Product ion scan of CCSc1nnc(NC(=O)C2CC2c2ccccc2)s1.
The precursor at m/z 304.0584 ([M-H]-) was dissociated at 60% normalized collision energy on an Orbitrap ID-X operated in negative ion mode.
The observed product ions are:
{40.0061, 3}; {41.0139, 24}; {41.9980, 4} "CNO-"; {57.9750, 10}; {68.0008, 8}; {115.0543, 3} "C9H7-"; {117.0700, 100} "C9H9-"; {143.0490, 19}; {143.0611, 4}; {185.0705, 64}
